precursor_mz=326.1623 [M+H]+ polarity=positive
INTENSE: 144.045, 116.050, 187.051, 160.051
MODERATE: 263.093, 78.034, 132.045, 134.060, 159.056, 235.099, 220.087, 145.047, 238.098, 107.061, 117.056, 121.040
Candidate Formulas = C9H21ClFN9O (+2.6 ppm), C17H19N5O2 (+3.5 ppm), C9H20F5N5O2 (+4.0 ppm), C12H25FN3O4P (-5.1 ppm); 29 CHNOPSFCl formulas within 10 ppm
Formula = C17H19N5O2
Smiles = CN(C)C(=O)c1ccccc1NCCn1nc2ccccn2c1=O
Instrument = Bruker timsTOF Pro 2
Collision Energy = 40 eV
Ccs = 167.4
